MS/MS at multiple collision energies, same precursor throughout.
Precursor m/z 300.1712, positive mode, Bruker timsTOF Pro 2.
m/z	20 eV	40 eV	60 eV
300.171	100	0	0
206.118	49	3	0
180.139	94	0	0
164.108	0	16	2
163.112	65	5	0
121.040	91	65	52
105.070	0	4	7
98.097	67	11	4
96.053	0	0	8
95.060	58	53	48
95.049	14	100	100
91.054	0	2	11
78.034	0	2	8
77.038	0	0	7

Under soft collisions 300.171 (C17H22N3O2+) leads; under hard collisions 95.049 (C6H7O+) leads.
adduct	[M+H]+
fragments	206.118 C12H16NO2+, 180.139 C11H18NO+, 164.108 C10H14NO+, 163.112 C11H15O+, 121.040 C6H5N2O+, 98.097 C6H12N+, 95.060 C5H7N2+, 95.049 C6H7O+
formula	C17H21N3O2
smiles	N1(C(=O)Nc2ccncc2)CCC(C)CC1c1ccc(C)o1
